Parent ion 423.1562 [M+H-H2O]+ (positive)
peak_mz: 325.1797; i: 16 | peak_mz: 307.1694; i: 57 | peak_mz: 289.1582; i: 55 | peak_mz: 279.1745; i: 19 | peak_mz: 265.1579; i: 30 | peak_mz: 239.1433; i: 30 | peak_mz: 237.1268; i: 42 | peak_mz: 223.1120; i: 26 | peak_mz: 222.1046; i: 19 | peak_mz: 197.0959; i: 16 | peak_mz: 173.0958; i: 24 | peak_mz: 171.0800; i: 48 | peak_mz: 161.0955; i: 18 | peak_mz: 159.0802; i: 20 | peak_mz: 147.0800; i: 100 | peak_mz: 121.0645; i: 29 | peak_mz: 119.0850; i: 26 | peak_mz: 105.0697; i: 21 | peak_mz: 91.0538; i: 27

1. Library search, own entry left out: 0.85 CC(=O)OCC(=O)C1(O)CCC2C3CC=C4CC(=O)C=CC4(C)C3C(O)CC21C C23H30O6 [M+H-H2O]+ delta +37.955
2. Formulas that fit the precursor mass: C18H27F3N2O5S (+0.5 ppm), C21H29O8P (-1.2 ppm), C10H22F5N10O2P (+2.3 ppm), C13H23ClF2N10O3 (-3.7 ppm), C14H21ClF4N10 (+4.4 ppm); 117 CHNOPSFCl formulas within 5 ppm
3. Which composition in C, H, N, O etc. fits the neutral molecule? C21H29O8P
4. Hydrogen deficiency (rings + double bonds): 8
5. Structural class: Pregnane steroids
6. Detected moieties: ketone; alcohol; phosphate; steroid-type tetracycle
7. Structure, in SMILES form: CC12C=CC(=O)C=C1CCC1C2C(O)CC2(C)C1CCC2(O)C(=O)COP(=O)(O)O
8. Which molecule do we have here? Prednisolone phosphate
9. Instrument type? Orbitrap ID-X
10. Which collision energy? merged NCE 20/30/60
